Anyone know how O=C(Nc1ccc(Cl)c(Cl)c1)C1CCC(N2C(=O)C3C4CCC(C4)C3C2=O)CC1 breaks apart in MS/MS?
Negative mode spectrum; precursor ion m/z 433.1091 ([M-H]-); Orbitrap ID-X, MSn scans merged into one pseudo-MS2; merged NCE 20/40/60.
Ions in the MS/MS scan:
strong (>30%): 164.071 268.029
medium (5-30%): 41.998 433.107 159.972
